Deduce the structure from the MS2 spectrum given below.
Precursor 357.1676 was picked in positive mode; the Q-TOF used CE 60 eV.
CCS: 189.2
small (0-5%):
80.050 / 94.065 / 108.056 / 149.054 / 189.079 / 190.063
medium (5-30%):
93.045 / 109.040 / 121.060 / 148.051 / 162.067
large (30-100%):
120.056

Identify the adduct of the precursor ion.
[M+H]+
From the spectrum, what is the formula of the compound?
C17H20N6O3
Structure, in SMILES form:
n1cc(-c2nc(C(=O)N3CCOC(c4cnn(C)c4)C3)c(C)o2)cn1C
